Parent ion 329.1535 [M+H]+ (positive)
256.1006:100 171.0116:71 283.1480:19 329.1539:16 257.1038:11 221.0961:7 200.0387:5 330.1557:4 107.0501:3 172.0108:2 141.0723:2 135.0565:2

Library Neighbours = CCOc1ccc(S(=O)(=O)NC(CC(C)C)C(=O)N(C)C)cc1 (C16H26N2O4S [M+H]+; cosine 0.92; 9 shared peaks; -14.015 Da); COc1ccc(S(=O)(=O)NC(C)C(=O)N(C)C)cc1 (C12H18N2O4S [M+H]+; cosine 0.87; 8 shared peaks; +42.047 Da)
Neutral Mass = 328.1457
Candidate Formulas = C14H22FN4O2P (-0.7 ppm), C15H24N2O4S (+1.7 ppm), C12H25FN2O5S (-1.8 ppm), C13H26F2N2OS2 (+2.3 ppm), C17H25ClO4 (+6.4 ppm); 49 CHNOPSFCl formulas within 10 ppm
Formula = C15H24N2O4S
Smiles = COc1ccc(S(=O)(=O)NC(CC(C)C)C(=O)N(C)C)cc1
Instrument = Bruker timsTOF Pro 2
Collision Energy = 20 eV
Ccs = 174.4
